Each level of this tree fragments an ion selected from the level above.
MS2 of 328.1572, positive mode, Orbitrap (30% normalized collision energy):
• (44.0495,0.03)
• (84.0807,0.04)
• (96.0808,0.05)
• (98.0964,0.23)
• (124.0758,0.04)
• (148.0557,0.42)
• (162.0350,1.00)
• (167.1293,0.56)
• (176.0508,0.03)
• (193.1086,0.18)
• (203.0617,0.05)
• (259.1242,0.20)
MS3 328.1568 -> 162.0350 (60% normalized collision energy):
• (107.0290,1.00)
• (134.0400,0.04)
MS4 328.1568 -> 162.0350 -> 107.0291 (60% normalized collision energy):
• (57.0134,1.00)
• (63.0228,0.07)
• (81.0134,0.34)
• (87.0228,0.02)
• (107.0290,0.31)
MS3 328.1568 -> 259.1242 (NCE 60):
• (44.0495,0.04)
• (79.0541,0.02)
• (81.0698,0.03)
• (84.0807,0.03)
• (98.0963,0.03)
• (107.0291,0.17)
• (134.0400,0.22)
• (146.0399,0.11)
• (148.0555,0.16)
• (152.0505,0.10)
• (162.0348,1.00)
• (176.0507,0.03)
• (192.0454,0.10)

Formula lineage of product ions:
C17H19FN5O+ -(C8H14N4)-> C9H5FNO+ -(C2HNO)-> C7H4F+
C17H19FN5O+ -(C2H3N3)-> C15H16FN2O+
Q: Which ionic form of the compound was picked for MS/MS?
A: [M+H]+
Q: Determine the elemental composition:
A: C17H18FN5O
Q: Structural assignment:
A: O=C(c1cc2cc(F)ccc2[nH]1)N1CCCC(Cn2ccnn2)C1
